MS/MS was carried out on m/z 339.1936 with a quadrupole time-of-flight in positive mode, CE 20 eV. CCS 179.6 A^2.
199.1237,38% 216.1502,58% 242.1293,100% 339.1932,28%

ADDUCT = [M+H]+
FORMULA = C18H22N6O
FRAGMENTS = 242.1293 C14H16N3O+, 216.1502 C13H18N3+, 199.1237 C13H15N2+
GROUPS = urea, benzene ring, imidazole, pyrazole
SMILES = O=C(NCc1cc[nH]n1)NCc1nccn1CCCc1ccccc1
